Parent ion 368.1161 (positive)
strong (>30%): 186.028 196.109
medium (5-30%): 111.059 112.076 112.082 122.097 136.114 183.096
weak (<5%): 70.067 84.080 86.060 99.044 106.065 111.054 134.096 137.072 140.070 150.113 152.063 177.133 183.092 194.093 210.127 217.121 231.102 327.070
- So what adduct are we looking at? [M+Na]+
- From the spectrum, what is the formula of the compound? C16H19N5O2S
- Structure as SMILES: NC(=O)c1cccc(NC(=O)N2CCN(Cc3ccsc3)CC2)n1
- What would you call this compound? N-(6-carbamoylpyridin-2-yl)-4-[(thiophen-3-yl)methyl]piperazine-1-carboxamide
- Which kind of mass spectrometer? Bruker timsTOF Pro 2
- Which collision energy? 40 eV
- CCS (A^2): 267.8
